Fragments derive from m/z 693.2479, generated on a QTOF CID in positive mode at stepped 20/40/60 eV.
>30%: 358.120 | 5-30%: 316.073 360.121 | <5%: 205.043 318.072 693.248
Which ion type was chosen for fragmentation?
[2M+Na]+
Mass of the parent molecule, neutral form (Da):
335.1304
What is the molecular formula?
C16H21N3O3S
Give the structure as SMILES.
Cc1cc(C(=O)NCCC(=O)OC(C)C)c(C)n1-c1nccs1
